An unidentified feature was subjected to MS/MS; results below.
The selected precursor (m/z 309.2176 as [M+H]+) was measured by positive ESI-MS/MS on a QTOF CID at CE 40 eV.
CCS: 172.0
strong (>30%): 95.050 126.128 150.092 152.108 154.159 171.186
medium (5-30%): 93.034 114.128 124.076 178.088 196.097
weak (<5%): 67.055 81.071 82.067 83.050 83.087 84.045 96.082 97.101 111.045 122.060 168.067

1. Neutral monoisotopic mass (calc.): 308.2100
2. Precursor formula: C17H29N2O3+
3. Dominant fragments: 171.186 C10H23N2+, 154.159 C10H20N+, 152.108 C9H14NO+, 150.092 C9H12NO+, 126.128 C8H16N+, 124.076 C7H10NO+, 95.050 C6H7O+, 93.034 C6H5O+
4. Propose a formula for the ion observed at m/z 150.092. C9H12NO+
5. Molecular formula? C17H28N2O3
6. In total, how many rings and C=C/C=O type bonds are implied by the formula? 5
7. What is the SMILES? CC1CC(C)CN(CCCNC(=O)C2(C(=O)O)CC=CC2)C1
